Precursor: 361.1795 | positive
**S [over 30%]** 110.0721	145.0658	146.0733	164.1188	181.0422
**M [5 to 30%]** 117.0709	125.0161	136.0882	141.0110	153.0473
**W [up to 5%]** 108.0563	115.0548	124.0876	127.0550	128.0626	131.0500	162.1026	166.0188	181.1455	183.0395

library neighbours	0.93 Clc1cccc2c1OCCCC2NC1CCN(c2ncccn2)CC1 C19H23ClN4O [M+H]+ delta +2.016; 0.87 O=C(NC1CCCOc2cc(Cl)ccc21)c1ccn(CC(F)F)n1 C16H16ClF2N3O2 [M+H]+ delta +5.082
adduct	[M+H]+
formula	C19H25ClN4O
fragments	181.0422 C10H10ClO+, 164.1188 C9H14N3+, 110.0721 C5H8N3+
diagnostic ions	125.0161 = chlorobenzyl
groups	secondary amine, benzene ring, piperidine, pyrazole, aryl chloride
smiles	Cc1cc(N2CCC(NC3CCCOc4c(Cl)cccc43)CC2)[nH]n1
instrument	Bruker timsTOF Pro 2
collision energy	40 eV
ccs	181.8
